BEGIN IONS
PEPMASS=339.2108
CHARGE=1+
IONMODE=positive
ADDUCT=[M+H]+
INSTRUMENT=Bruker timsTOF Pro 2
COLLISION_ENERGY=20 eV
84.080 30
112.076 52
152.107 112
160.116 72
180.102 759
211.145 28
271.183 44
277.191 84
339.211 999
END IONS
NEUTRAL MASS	338.2028
PRECURSOR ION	C18H31N2O2S+
FRAGMENTS	277.191 C16H25N2O2+, 180.102 C10H14NO2+, 160.116 C8H18NS+, 152.107 C9H14NO+, 112.076 C6H10NO+
DIAGNOSTIC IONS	84.080 = tetrahydropyridinium (piperidine type)
FORMULA	C18H30N2O2S
RDBE	5
GROUPS	amide; thioether; piperidine
SMILES	CCSC1CCC(N(C)C(=O)C2CCCN(C(=O)C3CC3)C2)C1
NAME	1-cyclopropanecarbonyl-N-[3-(ethylsulfanyl)cyclopentyl]-N-methylpiperidine-3-carboxamide
